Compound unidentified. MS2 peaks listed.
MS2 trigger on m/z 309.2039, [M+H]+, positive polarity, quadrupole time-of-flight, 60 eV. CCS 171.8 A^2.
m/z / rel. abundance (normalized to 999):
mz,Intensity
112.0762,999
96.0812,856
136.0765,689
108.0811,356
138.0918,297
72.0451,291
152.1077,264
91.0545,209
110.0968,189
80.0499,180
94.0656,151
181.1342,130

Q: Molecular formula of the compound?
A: C14H24N6O2
Q: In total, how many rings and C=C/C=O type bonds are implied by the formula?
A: 6
Q: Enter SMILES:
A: CN(C)C(=O)CC1(O)CCCN(Cc2nnnn2C2CC2)C1
